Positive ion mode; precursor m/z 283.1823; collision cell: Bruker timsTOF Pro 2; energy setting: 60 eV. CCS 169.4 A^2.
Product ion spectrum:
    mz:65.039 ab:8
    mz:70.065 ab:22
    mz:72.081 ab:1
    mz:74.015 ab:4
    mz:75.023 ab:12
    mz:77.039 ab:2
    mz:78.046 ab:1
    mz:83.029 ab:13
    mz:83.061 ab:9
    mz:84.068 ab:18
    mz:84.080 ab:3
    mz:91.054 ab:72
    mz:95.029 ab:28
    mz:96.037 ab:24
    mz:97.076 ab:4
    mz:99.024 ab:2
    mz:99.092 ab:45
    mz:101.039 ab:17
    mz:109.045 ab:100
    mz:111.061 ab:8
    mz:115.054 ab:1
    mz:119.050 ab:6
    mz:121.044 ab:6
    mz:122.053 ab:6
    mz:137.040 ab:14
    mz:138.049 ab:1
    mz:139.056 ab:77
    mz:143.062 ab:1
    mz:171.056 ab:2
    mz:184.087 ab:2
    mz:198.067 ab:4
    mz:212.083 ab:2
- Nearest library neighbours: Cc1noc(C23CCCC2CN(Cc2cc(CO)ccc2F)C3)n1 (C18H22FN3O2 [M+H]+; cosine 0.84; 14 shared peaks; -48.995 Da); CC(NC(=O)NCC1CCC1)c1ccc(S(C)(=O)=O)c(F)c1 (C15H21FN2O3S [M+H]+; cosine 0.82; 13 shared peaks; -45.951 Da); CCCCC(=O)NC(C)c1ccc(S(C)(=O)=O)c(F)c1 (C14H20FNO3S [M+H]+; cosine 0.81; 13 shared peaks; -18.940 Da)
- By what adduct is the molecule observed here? [M+H]+
- Which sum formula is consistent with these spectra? C15H23FN2O2
- Major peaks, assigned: 139.056 C8H8FO+, 109.045 C7H6F+, 99.092 C5H11N2+, 96.037 C6H5F+, 95.029 C6H4F+, 91.054 C7H7+, 84.068 C4H8N2+, 70.065 C4H8N+
- Any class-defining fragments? 109.045 = fluorobenzyl; 91.054 = benzyl/tropylium
- Which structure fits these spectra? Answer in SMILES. c1(F)ccc(CO)cc1CN1CCN(CC(C)O)CC1
